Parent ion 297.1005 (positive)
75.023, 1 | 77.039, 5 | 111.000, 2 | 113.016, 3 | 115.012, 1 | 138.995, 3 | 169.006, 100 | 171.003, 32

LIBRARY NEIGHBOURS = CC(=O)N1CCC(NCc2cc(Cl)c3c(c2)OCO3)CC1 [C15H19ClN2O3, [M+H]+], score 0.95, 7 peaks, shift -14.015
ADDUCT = [M+H]+
CANDIDATE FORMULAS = C7H16F4N4O2S (+0.7 ppm), C14H17ClN2O3 (+1.5 ppm), C12H21FO3S2 (+5.4 ppm), C11H21ClN2O3S (-9.9 ppm); 41 CHNOPSFCl formulas within 10 ppm
FORMULA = C14H17ClN2O3
FRAGMENTS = 169.006 C8H6ClO2+; 138.995 C7H4ClO+; 77.039 C6H5+
DIAGNOSTIC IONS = 77.039 = phenyl
GROUPS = amide; tertiary amine; benzene ring; piperidine; aryl chloride
SMILES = NC(=O)C1CCN(Cc2cc(Cl)c3c(c2)OCO3)CC1
INSTRUMENT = Bruker timsTOF Pro 2
COLLISION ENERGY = 40 eV
CCS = 166.9
